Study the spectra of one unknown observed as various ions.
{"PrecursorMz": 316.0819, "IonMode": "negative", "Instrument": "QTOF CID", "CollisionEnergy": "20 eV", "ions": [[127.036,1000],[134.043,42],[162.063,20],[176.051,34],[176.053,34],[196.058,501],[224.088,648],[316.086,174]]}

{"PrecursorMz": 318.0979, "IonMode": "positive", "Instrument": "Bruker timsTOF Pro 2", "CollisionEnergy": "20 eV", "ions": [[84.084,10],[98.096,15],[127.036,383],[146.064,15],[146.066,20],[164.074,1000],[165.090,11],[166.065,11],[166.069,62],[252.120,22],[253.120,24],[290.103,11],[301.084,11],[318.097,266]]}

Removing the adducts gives 317.0892 from 316.0819 as [M-H]-; 317.0906 from 318.0979 as [M+H]+.
Formula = C14H17F2NO3S
Fragments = from the [M-H]- precursor, 224.088 C12H12F2NO-, 196.058 C10H8F2NO-, 127.036 C7H5F2-
Smiles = CC1(C)CN(C(=O)Cc2cc(F)ccc2F)CCS1(=O)=O
